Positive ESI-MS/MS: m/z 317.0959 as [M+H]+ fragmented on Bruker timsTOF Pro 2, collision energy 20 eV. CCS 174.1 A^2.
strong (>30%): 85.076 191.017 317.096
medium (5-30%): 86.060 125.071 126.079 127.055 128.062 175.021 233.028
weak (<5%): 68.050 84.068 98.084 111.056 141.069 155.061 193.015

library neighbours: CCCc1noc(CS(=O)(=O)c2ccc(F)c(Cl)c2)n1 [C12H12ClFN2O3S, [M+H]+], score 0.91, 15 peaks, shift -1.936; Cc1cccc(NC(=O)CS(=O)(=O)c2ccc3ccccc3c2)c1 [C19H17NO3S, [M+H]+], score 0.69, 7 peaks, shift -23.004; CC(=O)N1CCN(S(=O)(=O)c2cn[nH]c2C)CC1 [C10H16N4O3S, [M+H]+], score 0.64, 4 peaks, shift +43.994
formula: C16H16N2O3S
fragments: 191.017 C10H7O2S+, 175.021 C10H7OS+, 127.055 C10H7+, 126.079 C6H10N2O+, 85.076 C4H9N2+
smiles: CCCc1noc(CS(=O)(=O)c2ccc3ccccc3c2)n1
